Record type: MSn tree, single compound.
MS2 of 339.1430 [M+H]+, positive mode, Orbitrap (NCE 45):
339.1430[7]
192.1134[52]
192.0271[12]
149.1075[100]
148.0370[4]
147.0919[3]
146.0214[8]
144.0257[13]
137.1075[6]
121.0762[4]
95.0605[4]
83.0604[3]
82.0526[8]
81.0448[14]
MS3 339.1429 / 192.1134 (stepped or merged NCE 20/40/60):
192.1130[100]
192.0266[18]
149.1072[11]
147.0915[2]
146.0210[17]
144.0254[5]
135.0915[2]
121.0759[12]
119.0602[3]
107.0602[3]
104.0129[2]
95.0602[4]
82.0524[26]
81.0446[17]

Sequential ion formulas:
C16H18F3N4O+, minus C6H4F3N gives C10H14N3O+
Empirical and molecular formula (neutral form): C16H17F3N4O. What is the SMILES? O=C(c1ncccc1C(F)(F)F)N1CCC(Cc2ncc[nH]2)CC1.
